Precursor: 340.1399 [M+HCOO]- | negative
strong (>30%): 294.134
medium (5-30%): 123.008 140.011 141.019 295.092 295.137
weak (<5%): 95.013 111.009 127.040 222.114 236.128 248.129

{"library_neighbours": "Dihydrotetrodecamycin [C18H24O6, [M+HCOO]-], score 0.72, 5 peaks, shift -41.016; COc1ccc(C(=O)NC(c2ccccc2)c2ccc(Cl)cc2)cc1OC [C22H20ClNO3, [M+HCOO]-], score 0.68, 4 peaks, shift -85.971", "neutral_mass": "295.1420", "candidate_formulas": "C15H21NO5 (-0.9 ppm), C8H21N7O3S (-3.3 ppm), C11H17N7O3 (+8.2 ppm), C13H18FN5O2 (-9.3 ppm); 20 CHNOPSFCl formulas within 10 ppm", "formula": "C15H21NO5", "fragments": "294.134 C15H20NO5-, 141.019 C6H5O4-, 140.011 C6H4O4-", "groups": "amide, alcohol", "smiles": "C1CC(NC(=O)COc2coc(CO)cc2=O)CCC1C", "instrument": "Bruker timsTOF Pro 2", "collision_energy": "stepped 20/40/60 eV", "ccs": "265.1"}
